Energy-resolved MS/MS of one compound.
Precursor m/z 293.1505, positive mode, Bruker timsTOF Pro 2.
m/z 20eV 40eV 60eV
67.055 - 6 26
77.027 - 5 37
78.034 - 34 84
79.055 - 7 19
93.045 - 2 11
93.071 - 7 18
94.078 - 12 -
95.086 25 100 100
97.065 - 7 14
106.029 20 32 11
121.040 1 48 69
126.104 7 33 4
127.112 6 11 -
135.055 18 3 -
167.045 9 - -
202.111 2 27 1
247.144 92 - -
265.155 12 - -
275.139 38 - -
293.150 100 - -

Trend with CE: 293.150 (C15H21N2O4+) dominant early, 95.086 (C7H11+) dominant late.
Q: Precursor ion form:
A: [M+H]+
Q: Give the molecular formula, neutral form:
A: C15H20N2O4
Q: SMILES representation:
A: COCC1(NC(=O)c2ccnc(C(=O)O)c2)CCCCC1
